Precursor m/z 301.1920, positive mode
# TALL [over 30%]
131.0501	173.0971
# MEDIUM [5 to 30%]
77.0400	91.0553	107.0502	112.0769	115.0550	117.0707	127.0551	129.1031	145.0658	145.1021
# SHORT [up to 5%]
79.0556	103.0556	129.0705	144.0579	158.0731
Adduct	[M+H]+
Formula	C18H24N2O2
Groups	amide; secondary amine; benzene ring
Smiles	O=C(NCCNC1CC2(CCC2)Oc2ccccc21)C1CC1
Name	N-[2-({3,4-dihydrospiro[1-benzopyran-2,1'-cyclobutan]-4-yl}amino)ethyl]cyclopropanecarboxamide
Instrument	Bruker timsTOF Pro 2
Collision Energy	stepped 20/40/60 eV
Ccs	175.2
